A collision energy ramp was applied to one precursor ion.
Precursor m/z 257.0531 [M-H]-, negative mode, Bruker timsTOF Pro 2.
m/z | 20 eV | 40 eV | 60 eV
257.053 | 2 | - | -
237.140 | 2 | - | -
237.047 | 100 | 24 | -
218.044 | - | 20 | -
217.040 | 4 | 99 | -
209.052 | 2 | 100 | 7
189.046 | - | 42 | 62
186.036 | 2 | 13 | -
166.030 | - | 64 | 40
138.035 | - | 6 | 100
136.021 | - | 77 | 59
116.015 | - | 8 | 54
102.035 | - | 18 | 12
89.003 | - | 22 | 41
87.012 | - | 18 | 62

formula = C14H8F2N2O
smiles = N#Cc1cccc(C(=O)Nc2ccc(F)cc2F)c1
